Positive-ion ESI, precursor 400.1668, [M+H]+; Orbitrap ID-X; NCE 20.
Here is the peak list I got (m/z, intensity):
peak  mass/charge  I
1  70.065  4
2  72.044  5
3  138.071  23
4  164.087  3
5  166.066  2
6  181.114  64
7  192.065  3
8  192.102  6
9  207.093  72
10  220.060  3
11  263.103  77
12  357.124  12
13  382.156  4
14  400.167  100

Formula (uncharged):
C21H22FN3O4
Can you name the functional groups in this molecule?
amide, aniline nitrogen, benzene ring, piperazine, aryl fluoride
Which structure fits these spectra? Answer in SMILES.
C1CN(c2ccc(F)cc2)CCN1C(=O)C(=O)Nc1ccc2c(c1)OC(C)(C)O2
